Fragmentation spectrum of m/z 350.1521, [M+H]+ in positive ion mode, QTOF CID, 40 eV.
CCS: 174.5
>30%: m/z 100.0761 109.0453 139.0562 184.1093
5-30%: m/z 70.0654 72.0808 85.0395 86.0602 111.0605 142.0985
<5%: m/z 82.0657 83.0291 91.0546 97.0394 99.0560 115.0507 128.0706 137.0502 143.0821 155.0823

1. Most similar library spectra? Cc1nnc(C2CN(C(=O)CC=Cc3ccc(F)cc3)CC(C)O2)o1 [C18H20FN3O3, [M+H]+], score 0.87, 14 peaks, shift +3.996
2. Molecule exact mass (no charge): 349.1438
3. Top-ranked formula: C17H20FN3O4
4. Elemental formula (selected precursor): C17H21FN3O4+
5. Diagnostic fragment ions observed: 109.0453 = fluorobenzyl, 100.0761 = methylene-morpholinium
6. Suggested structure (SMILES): COc1ccc(F)cc1CC(=O)N1CC(C)OC(c2nnc(C)o2)C1
